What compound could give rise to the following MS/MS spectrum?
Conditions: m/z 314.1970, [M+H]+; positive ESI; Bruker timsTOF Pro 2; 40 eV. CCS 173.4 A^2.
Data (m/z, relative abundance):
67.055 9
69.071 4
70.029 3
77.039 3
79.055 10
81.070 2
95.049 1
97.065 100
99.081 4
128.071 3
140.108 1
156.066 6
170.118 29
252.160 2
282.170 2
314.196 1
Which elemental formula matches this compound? C16H27NO5
Any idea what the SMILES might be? C1CC2(CCO1)CN(C(=O)C1(COC)CCOCC1)CCO2
